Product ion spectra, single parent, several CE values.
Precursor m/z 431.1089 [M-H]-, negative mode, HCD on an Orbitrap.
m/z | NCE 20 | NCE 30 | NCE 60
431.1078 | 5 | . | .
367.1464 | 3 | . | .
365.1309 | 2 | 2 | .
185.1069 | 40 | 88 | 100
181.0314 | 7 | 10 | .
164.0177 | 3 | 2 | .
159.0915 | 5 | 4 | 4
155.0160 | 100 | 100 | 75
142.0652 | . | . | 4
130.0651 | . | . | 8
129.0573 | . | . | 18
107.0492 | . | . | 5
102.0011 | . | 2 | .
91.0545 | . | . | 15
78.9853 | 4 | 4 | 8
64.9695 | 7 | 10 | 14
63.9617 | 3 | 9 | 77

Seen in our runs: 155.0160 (C7H7O2S-) tops the low-energy scan, 185.1069 (C12H13N2-) tops the high-energy scan.
FRAGMENTS: 185.1069 C12H13N2-; 155.0160 C7H7O2S-; 129.0573 C9H7N-; 91.0545 C7H7-; 64.9695 HO2S-; 63.9617 O2S-
FORMULA: C21H24N2O4S2
SMILES: c1(CCNC2CS(=O)(=O)CC2S(=O)(=O)c2ccc(C)cc2)c[nH]c2ccccc12
